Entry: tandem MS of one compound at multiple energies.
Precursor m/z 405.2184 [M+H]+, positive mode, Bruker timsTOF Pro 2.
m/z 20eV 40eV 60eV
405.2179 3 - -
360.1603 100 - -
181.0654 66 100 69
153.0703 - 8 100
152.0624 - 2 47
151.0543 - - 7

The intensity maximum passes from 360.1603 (C23H22NO3+) at low energy to 153.0703 (C12H9+) at high energy.
Q: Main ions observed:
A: 360.1603 C23H22NO3+, 181.0654 C13H9O+, 153.0703 C12H9+, 152.0624 C12H8+
Q: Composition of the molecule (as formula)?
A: C25H28N2O3
Q: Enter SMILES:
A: COc1ccc(C(CNC(=O)c2ccc(-c3ccccc3)cc2)N(C)C)cc1OC
